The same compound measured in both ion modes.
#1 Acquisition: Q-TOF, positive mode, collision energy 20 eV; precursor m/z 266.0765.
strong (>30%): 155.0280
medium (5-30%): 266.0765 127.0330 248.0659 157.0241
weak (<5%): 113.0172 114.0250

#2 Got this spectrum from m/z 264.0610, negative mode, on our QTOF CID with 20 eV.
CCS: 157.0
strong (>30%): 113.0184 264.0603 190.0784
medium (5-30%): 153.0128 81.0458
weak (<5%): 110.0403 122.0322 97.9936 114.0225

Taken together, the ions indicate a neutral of 265.0692 from 266.0765 as [M+H]+, 265.0683 from 264.0610 as [M-H]-.
FORMULA	C12H12FN3OS
FRAGMENTS	from the [M-H]- precursor, 153.0128 C6H5N2OS-, 113.0184 C4H5N2S-, 81.0458 C4H5N2-
SMILES	Cn1ccnc1SCC(=O)Nc1cccc(F)c1
NAME	N-(3-fluorophenyl)-2-[(1-methyl-1H-imidazol-2-yl)sulfanyl]acetamide
